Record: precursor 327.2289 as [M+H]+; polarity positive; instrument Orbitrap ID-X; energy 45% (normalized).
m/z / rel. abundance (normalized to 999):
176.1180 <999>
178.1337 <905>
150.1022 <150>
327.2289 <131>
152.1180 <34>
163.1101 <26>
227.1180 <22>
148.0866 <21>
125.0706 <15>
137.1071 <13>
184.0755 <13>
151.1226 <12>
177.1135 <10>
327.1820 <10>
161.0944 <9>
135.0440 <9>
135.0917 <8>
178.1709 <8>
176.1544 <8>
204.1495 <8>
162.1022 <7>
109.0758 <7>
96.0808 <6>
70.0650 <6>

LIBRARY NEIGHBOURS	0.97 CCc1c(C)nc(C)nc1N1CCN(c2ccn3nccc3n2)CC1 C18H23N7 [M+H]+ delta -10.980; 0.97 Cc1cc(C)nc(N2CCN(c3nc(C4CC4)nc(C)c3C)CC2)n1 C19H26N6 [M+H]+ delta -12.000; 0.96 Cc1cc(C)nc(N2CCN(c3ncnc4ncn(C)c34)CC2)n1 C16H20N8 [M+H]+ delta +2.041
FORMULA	C18H26N6
FRAGMENTS	178.1337 C10H16N3+, 176.1180 C10H14N3+, 152.1180 C8H14N3+, 150.1022 C8H12N3+
SMILES	CCc1c(C)nc(C)nc1N1CCN(c2nc(C)cc(C)n2)CC1
NAME	4-[4-(4,6-dimethylpyrimidin-2-yl)piperazin-1-yl]-5-ethyl-2,6-dimethylpyrimidine
